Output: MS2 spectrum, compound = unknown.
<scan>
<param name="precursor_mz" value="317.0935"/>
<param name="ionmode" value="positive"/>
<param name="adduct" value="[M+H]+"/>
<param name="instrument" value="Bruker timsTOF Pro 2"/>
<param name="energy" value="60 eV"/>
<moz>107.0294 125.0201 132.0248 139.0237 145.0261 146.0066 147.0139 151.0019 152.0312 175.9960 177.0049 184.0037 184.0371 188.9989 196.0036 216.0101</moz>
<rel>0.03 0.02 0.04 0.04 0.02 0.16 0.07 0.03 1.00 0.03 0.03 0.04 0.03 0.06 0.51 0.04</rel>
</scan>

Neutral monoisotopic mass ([M+H]+): 317.0935 - 1.0073 = 316.0862 Da
Taking C14H15F3N2OS from the 69 candidates at 10 ppm (+1.6 ppm error, RDBE 7).
Interpreting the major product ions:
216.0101 C9H5F3NS+, loss of C5H11NO
188.9989 C8H4F3S+, loss of C6H12N2O
152.0312 C8H4F2N+, loss of C6H12FNOS
147.0139 C8H5NS+, loss of C6H11F3NO
132.0248 C8H3FN+, loss of C6H13F2NOS
Here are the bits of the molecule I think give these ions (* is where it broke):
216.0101 *CSc1ccc(C#N)c(C(F)(F)F)c1
188.9989 *CSc1ccc(*)c(C(F)(F)F)c1
147.0139 *CSc1ccc(C#N)c(*)c1
Which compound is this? N-tert-butyl-2-{[4-cyano-3-(trifluoromethyl)phenyl]sulfanyl}acetamide, C14H15F3N2OS, SMILES CC(C)(C)NC(=O)CSc1ccc(C#N)c(C(F)(F)F)c1.
